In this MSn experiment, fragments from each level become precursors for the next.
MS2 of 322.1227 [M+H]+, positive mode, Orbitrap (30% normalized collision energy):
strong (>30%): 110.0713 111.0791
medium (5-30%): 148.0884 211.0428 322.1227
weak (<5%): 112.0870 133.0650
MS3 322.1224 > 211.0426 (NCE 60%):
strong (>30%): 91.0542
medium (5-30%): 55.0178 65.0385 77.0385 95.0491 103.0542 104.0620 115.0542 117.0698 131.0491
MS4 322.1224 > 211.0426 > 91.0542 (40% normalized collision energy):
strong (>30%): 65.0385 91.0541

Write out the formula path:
C15H20N3O3S+ -(C5H9N3)-> C10H11O3S+ -(C3H4O3S)-> C7H7+
FORMULA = C15H19N3O3S
SMILES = CN(c1ccn(C)n1)S(=O)(=O)c1ccc2c(c1)CC(C)(C)O2
